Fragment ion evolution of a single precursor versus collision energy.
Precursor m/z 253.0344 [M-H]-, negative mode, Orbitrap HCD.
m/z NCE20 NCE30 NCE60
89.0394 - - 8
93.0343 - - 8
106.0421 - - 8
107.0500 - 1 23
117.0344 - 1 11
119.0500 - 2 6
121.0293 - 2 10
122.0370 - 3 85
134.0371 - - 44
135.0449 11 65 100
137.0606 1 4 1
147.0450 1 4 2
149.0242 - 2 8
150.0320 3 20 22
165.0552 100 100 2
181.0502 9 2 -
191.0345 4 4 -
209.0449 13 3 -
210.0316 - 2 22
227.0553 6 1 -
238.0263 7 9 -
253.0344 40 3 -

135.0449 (C8H7O2-) becomes the base peak at high energy, while 165.0552 (C9H9O3-) holds that role at low energy.
Question: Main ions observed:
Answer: 209.0449 C10H9O5-, 165.0552 C9H9O3-, 150.0320 C8H6O3-, 135.0449 C8H7O2-, 134.0371 C8H6O2-, 122.0370 C7H6O2-, 117.0344 C8H5O-, 107.0500 C7H7O-
Question: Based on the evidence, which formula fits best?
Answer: C11H10O7
Question: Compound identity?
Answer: (+/-)-strobide B
Question: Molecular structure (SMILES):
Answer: COc1c(C)c(O)c(C(=O)O)c2c1C(=O)OC2O
